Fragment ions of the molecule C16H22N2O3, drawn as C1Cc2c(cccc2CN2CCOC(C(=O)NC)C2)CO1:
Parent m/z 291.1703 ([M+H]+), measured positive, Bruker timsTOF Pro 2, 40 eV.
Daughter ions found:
Tall (30-100%): 117.070. Medium (5-30%): 91.054	115.055	147.080. Short (0-5%): 119.085.
CCS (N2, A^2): 171.6
